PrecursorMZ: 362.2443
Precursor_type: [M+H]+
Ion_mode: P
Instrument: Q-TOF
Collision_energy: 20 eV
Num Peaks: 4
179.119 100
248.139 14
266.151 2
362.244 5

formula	C20H31N3O3
precursor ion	C20H32N3O3+
smiles	c1ccc(N2CCN(C(=O)NCCOC3CCCCC3C)CC2)cc1O
name	4-(3-hydroxyphenyl)-N-{2-[(2-methylcyclohexyl)oxy]ethyl}piperazine-1-carboxamide
